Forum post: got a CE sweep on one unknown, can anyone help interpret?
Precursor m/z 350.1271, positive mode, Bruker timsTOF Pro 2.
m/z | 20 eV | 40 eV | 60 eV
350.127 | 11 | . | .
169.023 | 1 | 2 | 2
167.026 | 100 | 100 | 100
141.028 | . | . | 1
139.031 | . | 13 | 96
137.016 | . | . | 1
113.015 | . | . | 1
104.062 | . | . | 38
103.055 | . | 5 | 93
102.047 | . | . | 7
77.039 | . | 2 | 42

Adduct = [M+H]+
Fragments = 167.026 C9H8ClO+, 139.031 C8H8Cl+, 104.062 C8H8+, 103.055 C8H7+, 77.039 C6H5+
Formula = C17H20ClN3O3
Smiles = o1c(CNC(=O)c2cc(C)c(C)cc2Cl)nnc1C1CCCOC1
